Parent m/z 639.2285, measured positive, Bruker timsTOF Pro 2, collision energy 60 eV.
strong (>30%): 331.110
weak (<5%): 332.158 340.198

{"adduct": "[2M+Na]+", "neutral_mass": "308.1195", "formula": "C15H20N2O3S"}
